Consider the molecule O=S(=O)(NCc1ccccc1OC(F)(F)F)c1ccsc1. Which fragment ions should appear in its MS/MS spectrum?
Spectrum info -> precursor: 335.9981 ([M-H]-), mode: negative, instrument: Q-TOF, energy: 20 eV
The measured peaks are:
64.971:6[HO2S-] 82.996:3[C4H3S-] 84.991:5[CF3O-] 146.959:28 251.995:76[C8H5F3NO3S-] 336.000:100[C12H9F3NO3S2-]
